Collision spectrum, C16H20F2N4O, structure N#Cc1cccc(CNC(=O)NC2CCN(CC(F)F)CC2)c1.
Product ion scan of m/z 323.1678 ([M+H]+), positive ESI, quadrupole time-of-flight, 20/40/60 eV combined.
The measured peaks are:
Strong (30-100%): 148.094 [C7H12F2N+] 191.100 [C8H13F2N2O+] 323.168 [C16H21F2N4O+]. Medium (5-30%): 92.031 [C3H4F2N+] 94.047 [C3H6F2N+] 116.050 [C8H6N+] 120.062 [C5H8F2N+] 165.120 [C7H15F2N2+]. Weak (0-5%): 74.041 [C3H5FN+] 146.078 [C7H10F2N+] 242.129 [C14H16N3O+].
